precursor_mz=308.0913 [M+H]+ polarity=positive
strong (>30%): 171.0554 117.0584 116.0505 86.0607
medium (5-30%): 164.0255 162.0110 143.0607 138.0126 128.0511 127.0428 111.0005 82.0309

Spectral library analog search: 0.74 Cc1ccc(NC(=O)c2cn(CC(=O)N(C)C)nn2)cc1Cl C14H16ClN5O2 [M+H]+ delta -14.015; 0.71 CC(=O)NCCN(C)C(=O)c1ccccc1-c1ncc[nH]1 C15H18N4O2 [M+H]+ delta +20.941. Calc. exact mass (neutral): 307.0836. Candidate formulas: C13H14ClN5O2 (+1.4 ppm), C9H20F2NO4PS (+7.0 ppm), C8H14FN7O3S (-7.4 ppm), C14H17N3OS2 (+8.9 ppm); 56 CHNOPSFCl formulas within 10 ppm. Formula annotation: C13H14ClN5O2. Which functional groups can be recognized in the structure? amide, benzene ring, aryl chloride. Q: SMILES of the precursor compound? CN(C)C(=O)Cn1cc(C(=O)Nc2cccc(Cl)c2)nn1. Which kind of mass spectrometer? Bruker timsTOF Pro 2. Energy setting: 60 eV. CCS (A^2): 169.8.
